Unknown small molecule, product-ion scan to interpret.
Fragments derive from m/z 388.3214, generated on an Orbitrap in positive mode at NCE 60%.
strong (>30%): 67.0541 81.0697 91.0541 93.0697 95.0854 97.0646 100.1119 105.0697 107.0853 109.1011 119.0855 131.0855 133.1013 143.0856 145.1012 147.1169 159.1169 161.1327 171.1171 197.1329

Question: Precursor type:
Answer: [M+H]+
Question: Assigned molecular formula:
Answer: C25H41NO2
Question: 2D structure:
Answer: CCN(CC)CCOC1CCC2(C)C(=CCC3C4CCC(=O)C4(C)CCC32)C1
